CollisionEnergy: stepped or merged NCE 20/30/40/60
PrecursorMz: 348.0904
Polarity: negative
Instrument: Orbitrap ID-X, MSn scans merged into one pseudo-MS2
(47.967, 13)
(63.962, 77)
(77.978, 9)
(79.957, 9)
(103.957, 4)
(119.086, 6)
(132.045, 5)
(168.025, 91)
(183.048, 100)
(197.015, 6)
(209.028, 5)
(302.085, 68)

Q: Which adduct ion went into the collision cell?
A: [M+HCOO]-
Q: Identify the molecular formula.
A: C16H17NO3S
Q: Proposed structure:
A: Cc1ccc(CS(=O)(=O)CC(=O)Nc2ccccc2)cc1
